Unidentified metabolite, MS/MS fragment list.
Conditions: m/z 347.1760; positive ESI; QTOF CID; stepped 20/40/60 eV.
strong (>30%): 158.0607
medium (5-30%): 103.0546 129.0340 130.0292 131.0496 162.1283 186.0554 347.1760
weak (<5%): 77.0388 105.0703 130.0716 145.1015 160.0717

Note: [M+H]+ assumed; M = 347.1760 - 1.0073 = 346.1687 Da.
Within 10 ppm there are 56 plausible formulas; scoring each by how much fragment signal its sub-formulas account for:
C13H24FN6O2P +1.4 ppm, 82%
C19H23FN2O3 -1.6 ppm, 97%
C22H22N2O2 +1.7 ppm, 97%
C15H19FN8O +6.2 ppm, 86%
Candidate C22H22N2O2 preferred (+1.7 ppm, RDBE 13); candidates such as C19H23FN2O3 achieve the same coverage only with more heteroatom kinds.
Subformula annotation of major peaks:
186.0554 C11H8NO2+, loss of C11H15N
162.1283 C11H16N+, loss of C11H7NO2
158.0607 C10H8NO+, loss of C12H15NO
131.0496 C9H7O+, loss of C13H16N2O
103.0546 C8H7+, loss of C14H16N2O2
Matched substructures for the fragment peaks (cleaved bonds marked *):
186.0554 *C(=O)CN1C(=C)c2ccccc2C1=O
162.1283 *N1CCCC1c1cccc(C)c1
158.0607 *CN1C(=C)c2ccccc2C1=O
131.0496 *C(=C)c1ccccc1C(*)=O
Formula C22H22N2O2 - structure C=C1c2ccccc2C(=O)N1CC(=O)N1CCCC1c1cccc(C)c1.
